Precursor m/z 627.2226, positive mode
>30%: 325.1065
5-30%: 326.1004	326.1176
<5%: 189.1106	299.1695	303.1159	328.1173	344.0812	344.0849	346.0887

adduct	[2M+Na]+
formula	C15H15FN4O2
name	4-fluoro-N-(5-methoxy-1,3-dimethyl-1H-pyrazol-4-yl)-1H-indole-2-carboxamide
smiles	COc1c(NC(=O)c2cc3c(F)cccc3[nH]2)c(C)nn1C
instrument	Bruker timsTOF Pro 2
collision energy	20 eV
ccs	252.6
